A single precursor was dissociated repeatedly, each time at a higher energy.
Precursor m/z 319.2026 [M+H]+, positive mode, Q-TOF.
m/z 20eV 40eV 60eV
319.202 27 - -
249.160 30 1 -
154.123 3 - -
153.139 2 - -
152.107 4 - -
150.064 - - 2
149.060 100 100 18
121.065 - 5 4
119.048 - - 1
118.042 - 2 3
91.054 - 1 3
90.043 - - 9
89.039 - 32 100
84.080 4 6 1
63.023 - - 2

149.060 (C9H9O2+) rules the low-energy spectrum, and 89.039 (C7H5+) rules the high-energy one.
FRAGMENTS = 249.160 C14H21N2O2+, 149.060 C9H9O2+, 89.039 C7H5+
FORMULA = C18H26N2O3
SMILES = COCc1ccc(C(=O)NC2CCN(C(=O)C(C)C)CC2)cc1
NAME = 4-(methoxymethyl)-N-[1-(2-methylpropanoyl)piperidin-4-yl]benzamide
